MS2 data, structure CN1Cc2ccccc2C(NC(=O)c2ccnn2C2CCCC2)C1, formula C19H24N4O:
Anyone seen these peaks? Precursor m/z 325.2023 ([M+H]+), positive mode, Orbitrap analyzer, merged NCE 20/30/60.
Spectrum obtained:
m/z:
103.0539 105.0696 130.0649 131.0727 144.0805 146.0961 325.2027
Abundance:
2 9 4 7 80 100 19
